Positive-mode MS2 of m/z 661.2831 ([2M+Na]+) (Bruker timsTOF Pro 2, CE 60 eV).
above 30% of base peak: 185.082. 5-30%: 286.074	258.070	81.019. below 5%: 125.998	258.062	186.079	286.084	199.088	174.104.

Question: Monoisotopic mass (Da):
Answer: 319.1467
Question: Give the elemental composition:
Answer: C15H21N5OS
Question: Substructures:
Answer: amide; thioether; benzene ring
Question: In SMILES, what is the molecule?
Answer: CNC(=O)C(Cc1ccccc1)Sc1nnnn1C(C)(C)C
